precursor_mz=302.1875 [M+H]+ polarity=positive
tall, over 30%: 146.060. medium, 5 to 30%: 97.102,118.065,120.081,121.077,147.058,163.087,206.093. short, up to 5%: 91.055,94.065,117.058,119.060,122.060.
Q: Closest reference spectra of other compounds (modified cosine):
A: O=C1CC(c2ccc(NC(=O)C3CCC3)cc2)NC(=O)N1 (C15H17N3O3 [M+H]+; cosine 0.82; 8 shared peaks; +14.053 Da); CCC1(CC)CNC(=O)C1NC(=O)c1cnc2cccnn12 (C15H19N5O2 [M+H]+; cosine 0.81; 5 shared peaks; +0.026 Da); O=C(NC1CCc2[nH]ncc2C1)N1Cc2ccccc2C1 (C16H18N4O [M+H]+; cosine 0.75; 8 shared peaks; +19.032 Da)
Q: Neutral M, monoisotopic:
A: 301.1790
Q: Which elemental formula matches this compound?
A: C17H23N3O2
Q: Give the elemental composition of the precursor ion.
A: C17H24N3O2+
Q: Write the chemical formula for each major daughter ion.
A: 147.058 C8H7N2O+, 146.060 C9H8NO+, 120.081 C8H10N+
Q: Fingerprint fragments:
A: 91.055 = benzyl/tropylium
Q: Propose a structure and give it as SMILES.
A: CC1CCCC(Nc2ccc(C3CC(=O)NC(=O)N3)cc2)C1
Q: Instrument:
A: Bruker timsTOF Pro 2
Q: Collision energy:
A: 40 eV
